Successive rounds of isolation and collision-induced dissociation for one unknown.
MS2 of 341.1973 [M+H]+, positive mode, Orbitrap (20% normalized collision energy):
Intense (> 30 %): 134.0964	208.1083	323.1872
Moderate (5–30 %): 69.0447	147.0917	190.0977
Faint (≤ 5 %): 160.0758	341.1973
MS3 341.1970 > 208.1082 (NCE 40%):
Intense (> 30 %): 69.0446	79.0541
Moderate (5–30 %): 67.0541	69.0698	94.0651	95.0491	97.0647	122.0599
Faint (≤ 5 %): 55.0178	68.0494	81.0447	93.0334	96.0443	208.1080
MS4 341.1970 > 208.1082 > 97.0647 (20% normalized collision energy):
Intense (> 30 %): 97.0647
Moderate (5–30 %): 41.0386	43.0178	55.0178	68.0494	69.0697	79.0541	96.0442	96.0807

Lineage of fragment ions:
C19H25N4O2+ -(C9H11N)-> C10H14N3O2+ -(C4H5N3O)-> C6H9O+
FORMULA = C19H24N4O2
SMILES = O=C(NC1CC(Cn2cccn2)CC1O)N1CCCc2ccccc21
